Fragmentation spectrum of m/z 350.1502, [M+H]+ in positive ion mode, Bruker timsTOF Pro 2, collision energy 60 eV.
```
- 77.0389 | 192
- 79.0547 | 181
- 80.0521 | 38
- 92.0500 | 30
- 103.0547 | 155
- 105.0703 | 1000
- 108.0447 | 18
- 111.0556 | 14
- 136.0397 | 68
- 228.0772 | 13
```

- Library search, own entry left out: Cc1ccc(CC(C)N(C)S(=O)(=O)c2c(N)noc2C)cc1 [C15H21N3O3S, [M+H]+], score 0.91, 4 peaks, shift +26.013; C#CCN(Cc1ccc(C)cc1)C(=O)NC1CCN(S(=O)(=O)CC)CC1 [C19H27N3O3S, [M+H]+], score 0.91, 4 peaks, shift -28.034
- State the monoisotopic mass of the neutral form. 349.1426
- What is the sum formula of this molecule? C20H19N3O3
- Structure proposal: c1ccc(NC(=O)c2c[nH]c(C)cc2=O)c(=O)n1Cc1ccc(C)cc1
